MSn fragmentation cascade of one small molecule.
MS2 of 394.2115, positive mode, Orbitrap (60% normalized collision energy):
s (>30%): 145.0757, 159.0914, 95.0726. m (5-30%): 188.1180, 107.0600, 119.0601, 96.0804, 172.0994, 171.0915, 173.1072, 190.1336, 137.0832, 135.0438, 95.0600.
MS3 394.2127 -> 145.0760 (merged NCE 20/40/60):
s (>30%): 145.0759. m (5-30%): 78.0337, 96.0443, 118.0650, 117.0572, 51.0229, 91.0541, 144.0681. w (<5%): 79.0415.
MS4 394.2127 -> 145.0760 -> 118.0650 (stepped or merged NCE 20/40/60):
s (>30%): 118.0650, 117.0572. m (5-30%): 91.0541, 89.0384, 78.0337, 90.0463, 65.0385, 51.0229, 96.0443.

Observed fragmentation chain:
C23H28N3O3+ -(C14H19NO3)-> C9H9N2+ -(CHN)-> C8H8N+
By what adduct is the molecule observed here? [M+H]+
Formula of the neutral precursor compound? C23H27N3O3
Proposed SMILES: CC1(C)Cc2cccc(OCC(=O)N3CCC4CN(c5ccccn5)CC43)c2O1
